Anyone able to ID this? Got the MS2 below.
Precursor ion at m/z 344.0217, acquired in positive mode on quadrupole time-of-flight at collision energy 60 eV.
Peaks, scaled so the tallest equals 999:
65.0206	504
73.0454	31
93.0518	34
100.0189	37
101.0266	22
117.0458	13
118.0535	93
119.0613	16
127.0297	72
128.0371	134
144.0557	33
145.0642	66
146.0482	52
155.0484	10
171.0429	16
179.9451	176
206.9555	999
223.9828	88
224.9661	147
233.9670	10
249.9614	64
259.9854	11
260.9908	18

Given [M+H]+, one obtains M = 344.0217 - 1.0073 = 343.0144 Da.
The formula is C13H12BrF2N3O (+3.6 ppm, RDBE 8).
Proposed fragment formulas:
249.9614 C9H5BrN3O+, loss of C4H8F2
206.9555 C8H4BrN2+, loss of C5H9F2NO
144.0557 C8H6N3+, loss of C5H7BrF2O
128.0371 C8H4N2+, loss of C5H9BrF2NO
100.0189 C4H3FNO+, loss of C9H10BrFN2
93.0518 C4H7F2+, loss of C9H6BrN3O
73.0454 C4H6F+, loss of C9H7BrFN3O
Structural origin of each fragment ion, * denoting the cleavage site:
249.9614 *C(=O)Nc1ccc2cc(Br)cnc2n1
206.9555 *c1ccc2cc(Br)cnc2n1
144.0557 *Nc1ccc2cc(*)cnc2n1
128.0371 *c1cnc2nc(*)ccc2c1
Formula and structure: C13H12BrF2N3O; CC(C)(C(=O)Nc1ccc2cc(Br)cnc2n1)C(F)F
